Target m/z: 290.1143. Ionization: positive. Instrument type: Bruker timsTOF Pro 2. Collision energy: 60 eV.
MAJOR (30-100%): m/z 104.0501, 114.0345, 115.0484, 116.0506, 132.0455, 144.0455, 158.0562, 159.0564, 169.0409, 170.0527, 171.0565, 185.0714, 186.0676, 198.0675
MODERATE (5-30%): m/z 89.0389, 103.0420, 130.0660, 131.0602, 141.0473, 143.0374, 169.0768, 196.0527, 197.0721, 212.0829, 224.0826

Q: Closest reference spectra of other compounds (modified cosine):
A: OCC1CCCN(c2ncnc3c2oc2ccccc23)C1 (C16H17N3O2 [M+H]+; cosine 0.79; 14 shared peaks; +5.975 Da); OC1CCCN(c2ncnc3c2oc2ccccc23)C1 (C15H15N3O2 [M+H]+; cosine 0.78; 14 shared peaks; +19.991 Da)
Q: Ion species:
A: [M+H]+
Q: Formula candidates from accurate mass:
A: C7H12F5N7 (-1.4 ppm), C14H15N3O4 (+2.7 ppm), C12H17F2N3OS (+3.4 ppm), C9H15F4N3O3 (+7.2 ppm), C9H21F2N3OS2 (-8.3 ppm); 33 CHNOPSFCl formulas within 10 ppm
Q: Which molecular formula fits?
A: C14H15N3O4
Q: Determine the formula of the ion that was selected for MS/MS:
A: C14H16N3O4+
Q: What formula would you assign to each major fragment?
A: 224.0826 C13H10N3O+; 212.0829 C12H10N3O+; 198.0675 C11H8N3O+; 196.0527 C11H6N3O+; 186.0676 C10H8N3O+; 171.0565 C10H7N2O+; 169.0409 C10H5N2O+; 141.0473 C9H5N2+
Q: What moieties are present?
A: alcohol, benzene ring, furan, pyrimidine
Q: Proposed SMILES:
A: OCC(O)(CO)CNc1ncnc2c1oc1ccccc12
